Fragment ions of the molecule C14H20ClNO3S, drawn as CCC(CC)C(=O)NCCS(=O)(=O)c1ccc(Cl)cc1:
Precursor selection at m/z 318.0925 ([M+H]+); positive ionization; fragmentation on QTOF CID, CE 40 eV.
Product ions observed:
**above 30% of base peak** 71.086 [C5H11+],174.963 [C6H4ClO2S+],220.021
**5-30%** 111.000 [C6H4Cl+],202.994 [C8H8ClO2S+]
